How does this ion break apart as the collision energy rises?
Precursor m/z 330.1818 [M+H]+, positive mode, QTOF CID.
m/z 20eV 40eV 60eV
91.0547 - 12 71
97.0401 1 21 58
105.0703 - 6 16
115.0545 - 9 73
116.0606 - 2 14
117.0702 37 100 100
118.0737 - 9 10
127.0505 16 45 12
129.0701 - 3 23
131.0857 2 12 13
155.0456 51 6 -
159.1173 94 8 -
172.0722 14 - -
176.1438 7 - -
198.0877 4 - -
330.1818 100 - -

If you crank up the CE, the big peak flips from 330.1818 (C18H24N3O3+) to 117.0702 (C9H9+).
State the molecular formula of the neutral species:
C18H23N3O3
Structure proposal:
Cc1noc(COCC(=O)N2C(C)CC(c3ccccc3)C2C)n1
